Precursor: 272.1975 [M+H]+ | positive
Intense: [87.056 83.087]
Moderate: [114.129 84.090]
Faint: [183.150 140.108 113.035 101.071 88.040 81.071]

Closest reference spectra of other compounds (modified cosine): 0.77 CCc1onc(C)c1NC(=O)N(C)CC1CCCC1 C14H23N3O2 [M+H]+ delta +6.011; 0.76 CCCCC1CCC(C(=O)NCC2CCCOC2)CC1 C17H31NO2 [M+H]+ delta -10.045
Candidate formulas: C13H25N3O3 (+2.3 ppm), C11H22FN7 (-6.8 ppm), C13H25F4N (-7.7 ppm)
Which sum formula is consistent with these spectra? C13H25N3O3
Precursor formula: C13H26N3O3+
Annotate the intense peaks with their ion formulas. 114.129 C7H16N+, 101.071 C4H9N2O+, 88.040 C3H6NO2+, 87.056 C3H7N2O+, 83.087 C6H11+
Connectivity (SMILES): O(CC)C(=O)NCCNC(=O)N(C)CC1CCCC1
MS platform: Bruker timsTOF Pro 2
Collision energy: 40 eV
Collision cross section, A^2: 168.9
